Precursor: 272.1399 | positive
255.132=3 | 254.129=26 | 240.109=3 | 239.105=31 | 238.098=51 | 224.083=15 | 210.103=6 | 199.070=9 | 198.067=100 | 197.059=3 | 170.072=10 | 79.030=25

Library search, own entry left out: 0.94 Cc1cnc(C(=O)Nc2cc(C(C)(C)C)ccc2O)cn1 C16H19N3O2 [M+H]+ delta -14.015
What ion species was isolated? [M+H]+
Empirical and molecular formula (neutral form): C15H17N3O2
Detected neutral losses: H2O (water) to 254.129
Identify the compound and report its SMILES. CC(C)(C)c1ccc(O)c(NC(=O)c2cnccn2)c1
Which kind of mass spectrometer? Bruker timsTOF Pro 2
CE: 40 eV
Collision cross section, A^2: 165.6
